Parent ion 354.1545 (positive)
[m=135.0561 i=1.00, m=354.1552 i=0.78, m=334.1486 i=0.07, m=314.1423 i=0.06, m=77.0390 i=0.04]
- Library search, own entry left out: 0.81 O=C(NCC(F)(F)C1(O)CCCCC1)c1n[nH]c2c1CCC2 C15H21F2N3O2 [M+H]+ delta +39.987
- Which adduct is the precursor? [M+H]+
- Candidate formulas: C15H25F2NO4S (0.0 ppm), C16H18F3N5O (+2.5 ppm), C17H27Cl2F2N (-4.6 ppm), C13H25ClFN5OS (+5.6 ppm), C15H22F3NO5 (+6.3 ppm); 53 CHNOPSFCl formulas within 10 ppm
- Which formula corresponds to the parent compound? C16H18F3N5O
- What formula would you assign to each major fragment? 334.1486 C16H18F2N5O+, 314.1423 C16H17FN5O+, 135.0561 C7H7N2O+
- What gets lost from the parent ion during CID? FH (hydrogen fluoride) to 334.1486
- Can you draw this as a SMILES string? O=C(c1cc2n(n1)CCC2)N1CCCC(c2ncc(C(F)(F)F)[nH]2)C1
- Identify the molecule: 1-{4H,5H,6H-pyrrolo[1,2-b]pyrazole-2-carbonyl}-3-[5-(trifluoromethyl)-1H-imidazol-2-yl]piperidine
- Which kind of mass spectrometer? Bruker timsTOF Pro 2
- Energy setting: 20/40/60 eV combined
- Collision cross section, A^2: 178.7
